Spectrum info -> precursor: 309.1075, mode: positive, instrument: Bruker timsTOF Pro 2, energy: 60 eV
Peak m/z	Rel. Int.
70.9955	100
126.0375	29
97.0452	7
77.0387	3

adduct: [M+H]+
neutral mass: 308.0995
precursor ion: C15H18FN2O2S+
fragments: 126.0375 C6H8NS+, 97.0452 C6H6F+
diagnostic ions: 77.0387 = phenyl
formula: C15H17FN2O2S
rdbe: 8
groups: carboxylic acid, tertiary amine, benzene ring, thiazole, aryl fluoride
smiles: CCc1nc(CN(C)C(C(=O)O)c2ccccc2F)cs1
